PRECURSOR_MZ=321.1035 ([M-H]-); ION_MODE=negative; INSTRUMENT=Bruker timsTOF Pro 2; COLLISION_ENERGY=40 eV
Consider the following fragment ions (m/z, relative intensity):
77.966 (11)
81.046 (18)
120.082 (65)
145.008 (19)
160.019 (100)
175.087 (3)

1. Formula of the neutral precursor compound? C14H18N4O3S
2. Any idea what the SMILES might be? C(C)c1ccc(NC(=O)CNS(=O)(=O)c2cn(C)cn2)cc1
